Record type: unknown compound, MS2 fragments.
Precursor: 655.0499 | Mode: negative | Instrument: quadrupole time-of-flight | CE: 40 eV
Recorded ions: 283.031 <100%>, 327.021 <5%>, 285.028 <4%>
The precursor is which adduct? [2M-H]-
Theoretical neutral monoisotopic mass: 328.0285
Elemental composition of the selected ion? C26H25Cl2N4O8S2-
Major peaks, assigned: 283.031 C12H12ClN2O2S-
Note: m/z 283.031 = C12H12ClN2O2S-
Which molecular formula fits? C13H13ClN2O4S
What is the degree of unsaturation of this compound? 8
What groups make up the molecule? carboxylic acid; nitrile; sulfonamide; benzene ring; piperidine; aryl chloride
2D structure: N#CC1CCN(S(=O)(=O)c2ccc(C(=O)O)c(Cl)c2)CC1
